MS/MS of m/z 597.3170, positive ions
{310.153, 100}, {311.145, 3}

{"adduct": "[2M+Na]+", "neutral_mass": "287.1634", "formula": "C16H21N3O2", "fragments": "310.153 C16H21N3NaO2+", "instrument": "Bruker timsTOF Pro 2", "collision_energy": "20 eV", "ccs": "235.1"}
